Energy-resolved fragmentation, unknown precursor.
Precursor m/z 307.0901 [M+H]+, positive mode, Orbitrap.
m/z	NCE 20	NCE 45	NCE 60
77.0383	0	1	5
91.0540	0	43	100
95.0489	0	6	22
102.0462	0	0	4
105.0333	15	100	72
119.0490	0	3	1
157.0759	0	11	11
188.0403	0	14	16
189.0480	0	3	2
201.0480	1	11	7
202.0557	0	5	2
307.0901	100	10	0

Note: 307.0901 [C18H15N2OS+] is the top peak at low CE, replaced by 91.0540 [C7H7+] once the energy is high.
What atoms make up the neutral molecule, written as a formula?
C18H14N2OS
Predicted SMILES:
O=C(CSc1ccc(-c2ccccc2)nn1)c1ccccc1
